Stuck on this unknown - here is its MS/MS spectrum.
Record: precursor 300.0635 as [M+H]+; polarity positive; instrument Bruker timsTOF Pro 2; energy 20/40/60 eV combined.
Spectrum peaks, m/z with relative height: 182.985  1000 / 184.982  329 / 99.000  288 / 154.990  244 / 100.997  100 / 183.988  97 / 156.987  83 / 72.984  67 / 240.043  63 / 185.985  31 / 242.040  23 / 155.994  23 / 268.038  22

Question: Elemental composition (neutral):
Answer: C13H14ClNO5
Question: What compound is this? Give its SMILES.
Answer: COC(=O)C(C)(C)NC(=O)c1cc(Cl)c2c(c1)OCO2
